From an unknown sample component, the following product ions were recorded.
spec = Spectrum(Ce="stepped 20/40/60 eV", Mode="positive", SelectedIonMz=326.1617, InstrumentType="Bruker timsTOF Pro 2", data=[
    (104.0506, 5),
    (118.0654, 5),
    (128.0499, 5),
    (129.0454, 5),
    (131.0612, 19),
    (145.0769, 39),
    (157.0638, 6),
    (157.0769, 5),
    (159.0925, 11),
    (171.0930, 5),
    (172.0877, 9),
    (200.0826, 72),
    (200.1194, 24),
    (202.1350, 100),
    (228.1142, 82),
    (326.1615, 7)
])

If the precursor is [M+H]+, then M = 326.1617 - 1.0073 = 325.1544 Da.
How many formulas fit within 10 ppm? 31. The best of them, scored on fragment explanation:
C17H19N5O2 +1.7 ppm, 100%
C12H20ClN9 +4.3 ppm, 100%
C15H18F3N5 +9.2 ppm, 100%
Fragment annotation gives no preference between C17H19N5O2 and C12H20ClN9; C17H19N5O2 is the formula (+1.7 ppm, RDBE 11).
Major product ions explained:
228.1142 C13H14N3O+, loss of C4H6N2O
202.1350 C12H16N3+, loss of C5H4N2O2
200.1194 C12H14N3+, loss of C5H6N2O2
200.0826 C11H10N3O+, loss of C6H10N2O
172.0877 C10H10N3+, loss of C7H10N2O2
159.0925 C10H11N2+, loss of C7H9N3O2
145.0769 C9H9N2+, loss of C8H11N3O2
131.0612 C8H7N2+, loss of C9H13N3O2
104.0506 C7H6N+, loss of C10H14N4O2
Here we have 4-(2-cyanophenyl)-N-[(1,2-oxazol-3-yl)methyl]-1,4-diazepane-1-carboxamide, C17H19N5O2, whose SMILES is c1(C#N)ccccc1N1CCCN(C(=O)NCc2ccon2)CC1.
